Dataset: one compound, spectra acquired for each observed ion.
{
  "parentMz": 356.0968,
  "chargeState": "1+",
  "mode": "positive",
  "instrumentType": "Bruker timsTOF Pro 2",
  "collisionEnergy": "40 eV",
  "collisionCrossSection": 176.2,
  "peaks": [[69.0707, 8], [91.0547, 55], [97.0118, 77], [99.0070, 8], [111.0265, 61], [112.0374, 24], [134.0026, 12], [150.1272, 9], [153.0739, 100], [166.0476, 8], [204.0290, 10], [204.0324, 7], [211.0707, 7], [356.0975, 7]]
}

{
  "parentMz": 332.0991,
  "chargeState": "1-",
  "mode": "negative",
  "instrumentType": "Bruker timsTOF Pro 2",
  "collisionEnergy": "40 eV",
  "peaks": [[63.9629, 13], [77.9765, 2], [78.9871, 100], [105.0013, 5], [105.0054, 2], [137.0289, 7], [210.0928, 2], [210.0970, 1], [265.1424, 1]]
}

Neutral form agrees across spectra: 333.1076 from 356.0968 as [M+Na]+; 333.1064 from 332.0991 as [M-H]-.
1. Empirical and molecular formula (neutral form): C14H23NO4S2
2. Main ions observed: from the [M-H]- precursor, 137.0289 C4H9O3S-; 105.0013 C3H5O2S-; 78.9871 CH3O2S-; 63.9629 O2S-
3. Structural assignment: C(=O)(CS(=O)(=O)CCOC)NC(c1cccs1)C(C)(C)C
